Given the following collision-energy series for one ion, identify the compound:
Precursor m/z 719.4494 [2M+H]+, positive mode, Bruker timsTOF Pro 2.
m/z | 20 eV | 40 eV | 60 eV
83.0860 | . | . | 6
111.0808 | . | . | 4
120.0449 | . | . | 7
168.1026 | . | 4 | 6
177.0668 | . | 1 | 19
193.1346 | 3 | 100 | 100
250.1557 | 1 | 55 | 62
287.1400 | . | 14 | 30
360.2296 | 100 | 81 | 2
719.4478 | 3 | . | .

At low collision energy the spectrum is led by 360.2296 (C20H30N3O3+); at high energy, 193.1346 (C11H17N2O+) takes over.
- Assigned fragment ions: 360.2296 C20H30N3O3+, 287.1400 C16H19N2O3+, 250.1557 C13H20N3O2+, 193.1346 C11H17N2O+, 177.0668 C9H9N2O2+
- State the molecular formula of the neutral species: C20H29N3O3
- Which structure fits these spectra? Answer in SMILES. CCN(CC)C(=O)c1cccc(NC(=O)CNC(=O)C2CCCCC2)c1
- Compound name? 3-[2-(cyclohexylformamido)acetamido]-N,N-diethylbenzamide
